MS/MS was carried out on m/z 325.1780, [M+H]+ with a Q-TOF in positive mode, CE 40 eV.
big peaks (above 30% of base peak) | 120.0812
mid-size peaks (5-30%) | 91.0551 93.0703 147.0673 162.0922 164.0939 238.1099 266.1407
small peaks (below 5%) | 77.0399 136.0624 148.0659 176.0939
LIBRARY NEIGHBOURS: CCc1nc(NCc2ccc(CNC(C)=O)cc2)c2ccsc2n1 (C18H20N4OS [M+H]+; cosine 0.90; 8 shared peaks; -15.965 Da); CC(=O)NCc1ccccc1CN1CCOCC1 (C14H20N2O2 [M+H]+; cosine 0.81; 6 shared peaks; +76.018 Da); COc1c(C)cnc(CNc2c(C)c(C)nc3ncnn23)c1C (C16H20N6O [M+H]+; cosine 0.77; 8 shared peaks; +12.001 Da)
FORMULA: C17H20N6O
RDBE: 11
GROUPS: amide, benzene ring, imidazole, pyrimidine
SMILES: CCn1cnc2c(NCc3ccc(CNC(C)=O)cc3)ncnc21
NAME: N-[(4-{[(9-ethyl-9H-purin-6-yl)amino]methyl}phenyl)methyl]acetamide
